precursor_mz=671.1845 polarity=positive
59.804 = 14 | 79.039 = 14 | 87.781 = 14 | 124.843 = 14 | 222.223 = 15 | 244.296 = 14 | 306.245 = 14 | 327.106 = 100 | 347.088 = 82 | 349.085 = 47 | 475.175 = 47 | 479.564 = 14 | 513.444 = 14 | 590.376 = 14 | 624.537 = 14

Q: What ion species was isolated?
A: [2M+Na]+
Q: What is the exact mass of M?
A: 324.0966
Q: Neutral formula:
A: C15H20N2O2S2
Q: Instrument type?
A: Bruker timsTOF Pro 2
Q: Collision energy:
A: 40 eV
Q: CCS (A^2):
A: 243.0
